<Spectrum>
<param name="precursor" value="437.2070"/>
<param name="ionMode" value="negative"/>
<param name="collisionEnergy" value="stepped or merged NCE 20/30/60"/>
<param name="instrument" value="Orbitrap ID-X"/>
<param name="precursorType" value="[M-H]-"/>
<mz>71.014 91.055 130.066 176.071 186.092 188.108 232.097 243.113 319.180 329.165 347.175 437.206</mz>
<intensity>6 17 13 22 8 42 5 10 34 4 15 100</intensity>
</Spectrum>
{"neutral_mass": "438.2155", "precursor_ion": "C25H29N2O5-", "fragments": "347.175 C22H23N2O2-; 319.180 C21H23N2O-; 243.113 C14H15N2O2-; 188.108 C12H14NO-; 186.092 C12H12NO-; 176.071 C10H10NO2-; 130.066 C9H8N-; 91.055 C7H7-", "formula": "C25H30N2O5", "smiles": "CCOC(=O)C(CCc1ccccc1)NC(C)C(=O)N1Cc2ccccc2CC1C(=O)O", "name": "quinapril"}
